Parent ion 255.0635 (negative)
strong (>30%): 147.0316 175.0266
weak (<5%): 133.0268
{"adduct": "[M-H]-", "formula": "C11H8N6O2", "precursor_ion": "C11H7N6O2-", "fragments": "175.0266 C7H3N4O2-, 147.0316 C6H3N4O-", "smiles": "O=C(Nc1nnc(-c2ccco2)[nH]1)c1cnccn1", "instrument": "Bruker timsTOF Pro 2", "collision_energy": "40 eV", "ccs": "156.5"}
